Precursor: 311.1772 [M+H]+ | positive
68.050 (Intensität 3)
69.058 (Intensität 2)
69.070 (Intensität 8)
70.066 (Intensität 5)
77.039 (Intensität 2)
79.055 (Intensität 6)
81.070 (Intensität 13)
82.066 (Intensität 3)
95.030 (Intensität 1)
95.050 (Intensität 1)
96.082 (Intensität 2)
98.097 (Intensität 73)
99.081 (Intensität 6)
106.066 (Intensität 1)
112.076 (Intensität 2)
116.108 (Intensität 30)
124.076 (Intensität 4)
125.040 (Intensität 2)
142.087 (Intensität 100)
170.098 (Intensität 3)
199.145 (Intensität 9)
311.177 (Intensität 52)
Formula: C16H23FN2O3
Fragments: 199.145 C10H19N2O2+, 142.087 C7H12NO2+, 116.108 C6H14NO+, 99.081 C6H11O+, 98.097 C6H12N+, 81.070 C6H9+, 79.055 C6H7+, 69.070 C5H9+
Smiles: CC(COc1ccc(F)cc1)NC(=O)N1CCC(C(C)O)C1
Instrument: Bruker timsTOF Pro 2
Collision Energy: 20/40/60 eV combined
Ccs: 176.8
